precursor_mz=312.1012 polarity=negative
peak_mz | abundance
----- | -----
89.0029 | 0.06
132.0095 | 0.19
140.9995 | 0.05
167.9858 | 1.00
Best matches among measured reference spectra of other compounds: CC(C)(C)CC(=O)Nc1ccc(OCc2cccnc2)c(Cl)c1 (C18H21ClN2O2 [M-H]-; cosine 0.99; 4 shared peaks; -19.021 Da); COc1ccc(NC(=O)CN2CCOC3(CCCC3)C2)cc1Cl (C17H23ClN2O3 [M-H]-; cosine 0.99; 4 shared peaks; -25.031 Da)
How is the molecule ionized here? [M-H]-
How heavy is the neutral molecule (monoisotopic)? 313.1081
What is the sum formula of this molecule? C15H20ClNO4
Interpreted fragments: 167.9858 C7H3ClNO2-, 132.0095 C7H2NO2-, 89.0029 C6HO-
Single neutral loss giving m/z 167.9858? C8H16O2
Please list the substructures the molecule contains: amide, alcohol, benzene ring, aryl chloride
Give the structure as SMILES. O=C(COCCO)Nc1ccc(OC2CCCC2)c(Cl)c1
Which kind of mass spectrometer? Bruker timsTOF Pro 2
CE: 60 eV
Collision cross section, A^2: 178.5
